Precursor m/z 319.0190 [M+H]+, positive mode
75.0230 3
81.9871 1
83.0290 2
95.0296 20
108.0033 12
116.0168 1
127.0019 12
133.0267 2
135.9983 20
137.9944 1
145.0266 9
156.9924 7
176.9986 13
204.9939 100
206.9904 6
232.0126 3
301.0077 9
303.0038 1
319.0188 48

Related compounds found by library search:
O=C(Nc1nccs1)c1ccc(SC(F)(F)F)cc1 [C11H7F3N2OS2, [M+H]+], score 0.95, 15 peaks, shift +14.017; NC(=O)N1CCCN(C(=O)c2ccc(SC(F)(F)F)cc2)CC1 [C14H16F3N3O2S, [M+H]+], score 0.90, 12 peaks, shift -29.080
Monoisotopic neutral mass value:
318.0108
Write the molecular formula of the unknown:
C12H9F3N2OS2
Best-matching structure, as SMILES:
c1cc(C(=O)Nc2ncc(C)s2)ccc1SC(F)(F)F
MS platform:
Bruker timsTOF Pro 2
CE:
20/40/60 eV combined
Collision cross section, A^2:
168.4
